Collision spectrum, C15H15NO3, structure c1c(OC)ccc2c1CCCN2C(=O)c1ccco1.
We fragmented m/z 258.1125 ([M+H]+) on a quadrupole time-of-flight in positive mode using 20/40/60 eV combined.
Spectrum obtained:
peak_mz	I(rel)	ion
95.013	89.2	C5H3O2+
118.065	5.7	C8H8N+
130.066	12.4	C9H8N+
131.073	9.6	C9H9N+
141.058	5.4	C10H7N+
147.068	10.0	C9H9NO+
148.076	52.1	C9H10NO+
162.056	12.7	C9H8NO2+
162.092	46.9	C10H12NO+
163.099	46.4	C10H13NO+
190.087	8.8	C11H12NO2+
258.113	100.0	C15H16NO3+
CCS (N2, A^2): 154.5
